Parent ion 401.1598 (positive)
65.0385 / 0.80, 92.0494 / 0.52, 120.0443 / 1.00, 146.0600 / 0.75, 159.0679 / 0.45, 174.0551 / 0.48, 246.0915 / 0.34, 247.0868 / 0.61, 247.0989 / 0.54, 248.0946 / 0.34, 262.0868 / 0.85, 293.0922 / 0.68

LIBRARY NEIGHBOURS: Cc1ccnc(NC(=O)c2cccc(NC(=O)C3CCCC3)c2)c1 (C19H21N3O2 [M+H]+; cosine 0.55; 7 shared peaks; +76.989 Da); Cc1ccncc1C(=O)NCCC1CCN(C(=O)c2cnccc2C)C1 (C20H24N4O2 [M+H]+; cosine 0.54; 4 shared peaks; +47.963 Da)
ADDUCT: [M+H]+
NEUTRAL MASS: 400.1535
FORMULA: C23H20N4O3
FRAGMENTS: 262.0868 C17H12NO2+, 146.0600 C9H8NO+, 120.0443 C7H6NO+
SMILES: Cc1ccnc(NC(c2ccccc2[N+](=O)[O-])c2ccc3ccc(C)nc3c2O)c1
NAME: BoNT-IN-1
INSTRUMENT: Orbitrap ID-X, MSn scans merged into one pseudo-MS2
COLLISION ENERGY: stepped or merged NCE 15/20/40/60
